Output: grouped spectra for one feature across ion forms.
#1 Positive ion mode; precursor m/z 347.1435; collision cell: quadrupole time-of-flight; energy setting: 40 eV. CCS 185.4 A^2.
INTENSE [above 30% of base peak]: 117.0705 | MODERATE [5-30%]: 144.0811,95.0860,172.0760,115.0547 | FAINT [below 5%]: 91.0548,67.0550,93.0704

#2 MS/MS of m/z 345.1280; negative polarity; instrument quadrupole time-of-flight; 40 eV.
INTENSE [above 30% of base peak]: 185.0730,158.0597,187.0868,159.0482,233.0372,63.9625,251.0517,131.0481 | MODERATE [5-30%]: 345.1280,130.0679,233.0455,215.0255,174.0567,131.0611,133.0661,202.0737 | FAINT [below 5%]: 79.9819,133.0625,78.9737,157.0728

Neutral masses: 346.1362 from 347.1435 as [M+H]+, 346.1353 from 345.1280 as [M-H]-.
Q: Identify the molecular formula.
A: C18H22N2O3S
Q: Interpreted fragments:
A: from the [M+H]+ precursor, 172.0760 C11H10NO+, 144.0811 C10H10N+, 95.0860 C7H11+, 91.0548 C7H7+, 67.0550 C5H7+
Q: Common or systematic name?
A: N-{[2-(4-methylphenyl)-1,3-oxazol-4-yl]methyl}bicyclo[3.2.0]heptane-6-sulfonamide
Q: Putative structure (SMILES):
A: c1(C)ccc(-c2nc(CNS(=O)(=O)C3CC4CCCC43)co2)cc1
